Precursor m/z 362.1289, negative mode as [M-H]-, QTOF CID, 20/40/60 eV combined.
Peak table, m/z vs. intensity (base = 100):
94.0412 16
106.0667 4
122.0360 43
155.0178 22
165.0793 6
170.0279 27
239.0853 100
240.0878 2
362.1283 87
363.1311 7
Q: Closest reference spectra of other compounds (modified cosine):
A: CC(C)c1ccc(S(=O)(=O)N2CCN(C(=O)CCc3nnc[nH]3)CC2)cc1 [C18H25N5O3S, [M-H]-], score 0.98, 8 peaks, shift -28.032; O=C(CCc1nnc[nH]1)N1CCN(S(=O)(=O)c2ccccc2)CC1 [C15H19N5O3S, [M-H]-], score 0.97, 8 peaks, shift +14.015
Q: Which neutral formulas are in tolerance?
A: C16H21N5O3S (-0.9 ppm), C9H27ClN7O2PS (-3.1 ppm), C16H19ClFN7 (-3.5 ppm), C15H24Cl2FN5 (-8.5 ppm); 86 CHNOPSFCl formulas within 10 ppm
Q: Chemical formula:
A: C16H21N5O3S
Q: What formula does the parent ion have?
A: C16H20N5O3S-
Q: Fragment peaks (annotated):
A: 239.0853 C11H15N2O2S-, 170.0279 C7H8NO2S-, 165.0793 C7H9N4O-, 155.0178 C7H7O2S-, 122.0360 C5H4N3O-, 106.0667 C7H8N-, 94.0412 C4H4N3-
Q: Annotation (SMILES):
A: Cc1ccc(S(=O)(=O)N2CCN(C(=O)CCc3nnc[nH]3)CC2)cc1
